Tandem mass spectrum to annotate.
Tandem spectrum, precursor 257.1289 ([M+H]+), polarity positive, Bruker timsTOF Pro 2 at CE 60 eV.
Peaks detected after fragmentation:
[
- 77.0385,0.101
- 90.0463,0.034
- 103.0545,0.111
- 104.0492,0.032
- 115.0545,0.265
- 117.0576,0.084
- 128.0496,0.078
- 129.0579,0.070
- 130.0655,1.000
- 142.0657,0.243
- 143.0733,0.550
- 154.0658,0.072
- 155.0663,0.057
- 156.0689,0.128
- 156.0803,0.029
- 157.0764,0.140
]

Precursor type [M+H]+; M(neutral) = 257.1289 - 1.0073 = 256.1216 Da.
The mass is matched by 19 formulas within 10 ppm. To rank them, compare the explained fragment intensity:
C15H16N2O2 +1.7 ppm, 98%
C8H13FN8O +7.8 ppm, 98%
C6H18FN6O2P +1.3 ppm, 72%
C7H20N4O4S +4.3 ppm, 23%
Tie-break: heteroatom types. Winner C15H16N2O2 (+1.7 ppm, RDBE 9); runner-up C8H13FN8O needs more element kinds.
Assign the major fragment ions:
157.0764 C10H9N2+, loss of C5H8O2
156.0689 C10H8N2+, loss of C5H9O2
143.0733 C10H9N+, loss of C5H8NO2
142.0657 C10H8N+, loss of C5H9NO2
130.0655 C9H8N+, loss of C6H9NO2
128.0496 C9H6N+, loss of C6H11NO2
77.0385 C6H5+, loss of C9H12N2O2; phenyl
Portions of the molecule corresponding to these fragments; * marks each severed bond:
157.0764 *N(*)Cc1ccnc2ccccc12
156.0689 *N(*)Cc1ccnc2ccccc12
143.0733 *Cc1ccnc2ccccc12
142.0657 *Cc1ccnc2ccccc12
It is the C15H16N2O2 compound drawn as CN(Cc1ccnc2ccccc12)C(=O)C1(O)CC1.
